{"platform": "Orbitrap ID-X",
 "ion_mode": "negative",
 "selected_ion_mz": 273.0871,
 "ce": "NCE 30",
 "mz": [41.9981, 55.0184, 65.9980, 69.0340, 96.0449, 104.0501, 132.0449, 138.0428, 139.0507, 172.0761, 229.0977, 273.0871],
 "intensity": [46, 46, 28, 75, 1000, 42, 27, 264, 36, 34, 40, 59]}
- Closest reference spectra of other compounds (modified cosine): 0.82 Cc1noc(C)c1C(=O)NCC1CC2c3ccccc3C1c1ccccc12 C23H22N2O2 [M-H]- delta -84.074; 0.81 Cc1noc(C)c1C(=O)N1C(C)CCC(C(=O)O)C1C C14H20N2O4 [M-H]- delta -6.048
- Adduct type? [M-H]-
- Possible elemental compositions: C9H14F4N2O3 (+1.2 ppm), C15H15FN2S (+1.4 ppm), C14H14N2O4 (-3.6 ppm); 13 CHNOPSFCl formulas within 5 ppm
- Predicted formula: C14H14N2O4
- What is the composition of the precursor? C14H13N2O4-
- Ring/double-bond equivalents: 9
- Any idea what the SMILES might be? c1ccc(CNC(=O)c2c(C)noc2C)cc1C(=O)O
